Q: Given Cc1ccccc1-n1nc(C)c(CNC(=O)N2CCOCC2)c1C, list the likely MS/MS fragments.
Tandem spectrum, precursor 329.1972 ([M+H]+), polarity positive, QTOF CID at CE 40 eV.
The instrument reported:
158.097 0.057 | 171.091 0.023 | 184.100 0.028 | 185.107 0.030 | 187.123 0.084 | 199.124 0.287 | 242.129 1.000
